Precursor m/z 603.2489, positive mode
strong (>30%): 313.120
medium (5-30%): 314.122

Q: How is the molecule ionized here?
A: [2M+Na]+
Q: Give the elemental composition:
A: C12H22N2O4S
Q: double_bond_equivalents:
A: 3
Q: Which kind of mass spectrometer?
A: Bruker timsTOF Pro 2
Q: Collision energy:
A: 40 eV
Q: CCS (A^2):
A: 224.4
